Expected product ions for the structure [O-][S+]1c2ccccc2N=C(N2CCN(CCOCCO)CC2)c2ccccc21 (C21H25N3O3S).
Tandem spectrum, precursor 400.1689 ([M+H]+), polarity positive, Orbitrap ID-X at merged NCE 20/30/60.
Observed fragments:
big peaks (above 30% of base peak):
221.1076
mid-size peaks (5-30%):
400.1692, 352.2018, 269.0747, 247.1233, 196.0759, 158.1175
small peaks (below 5%):
70.0649, 45.0334
